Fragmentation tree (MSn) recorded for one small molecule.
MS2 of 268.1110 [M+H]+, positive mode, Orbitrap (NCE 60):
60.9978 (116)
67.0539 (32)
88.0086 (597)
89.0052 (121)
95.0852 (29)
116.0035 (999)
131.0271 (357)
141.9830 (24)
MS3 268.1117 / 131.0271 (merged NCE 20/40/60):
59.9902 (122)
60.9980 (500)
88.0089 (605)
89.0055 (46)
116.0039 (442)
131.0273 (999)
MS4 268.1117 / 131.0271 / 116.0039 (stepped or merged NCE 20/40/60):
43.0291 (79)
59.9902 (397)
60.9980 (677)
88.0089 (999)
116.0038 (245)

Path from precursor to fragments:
C12H18N3O2S+, minus C8H11NO gives C4H7N2OS+, minus CH3 gives C3H4N2OS+
1. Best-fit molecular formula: C12H17N3O2S
2. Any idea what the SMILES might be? c1(OC)cnc(NC(=O)NCC2CC=CCC2)s1
